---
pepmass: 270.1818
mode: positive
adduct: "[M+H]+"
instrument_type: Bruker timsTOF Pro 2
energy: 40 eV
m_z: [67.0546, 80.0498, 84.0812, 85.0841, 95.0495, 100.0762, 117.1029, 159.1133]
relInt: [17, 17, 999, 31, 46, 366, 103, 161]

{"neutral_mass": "269.1739", "precursor_ion": "C13H24N3O3+", "fragments": "159.1133 C7H15N2O2+, 117.1029 C5H13N2O+, 100.0762 C5H10NO+, 95.0495 C6H7O+, 84.0812 C5H10N+", "diagnostic_ions": "100.0762 = methylene-morpholinium", "formula": "C13H23N3O3", "rdbe": "4", "groups": "amide; primary amine; morpholine", "smiles": "CC(=O)NCC1CN(C(=O)C2(N)CCCC2)CCO1", "name": "N-{[4-(1-aminocyclopentanecarbonyl)morpholin-2-yl]methyl}acetamide"}
